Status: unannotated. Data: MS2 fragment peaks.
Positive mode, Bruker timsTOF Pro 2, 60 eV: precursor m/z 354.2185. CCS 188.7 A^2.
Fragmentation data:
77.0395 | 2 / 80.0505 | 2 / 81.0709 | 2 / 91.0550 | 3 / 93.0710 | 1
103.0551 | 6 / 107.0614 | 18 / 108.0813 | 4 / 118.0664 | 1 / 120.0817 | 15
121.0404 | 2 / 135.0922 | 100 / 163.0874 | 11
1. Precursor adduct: [M+H]+
2. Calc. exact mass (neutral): 353.2103
3. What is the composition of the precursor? C21H28N3O2+
4. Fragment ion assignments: 163.0874 C9H11N2O+; 135.0922 C8H11N2+; 120.0817 C8H10N+; 107.0614 C6H7N2+; 103.0551 C8H7+
5. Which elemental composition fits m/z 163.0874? C9H11N2O+
6. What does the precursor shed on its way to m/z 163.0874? C12H17NO
7. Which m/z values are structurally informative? 91.0550 = benzyl/tropylium
8. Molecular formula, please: C21H27N3O2
9. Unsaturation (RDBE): 10
10. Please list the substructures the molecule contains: amide; benzene ring; morpholine; pyrazole
11. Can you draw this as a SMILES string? CC1(C)COC(c2ccccc2)CN1C(=O)Cc1n[nH]c2c1CCCC2
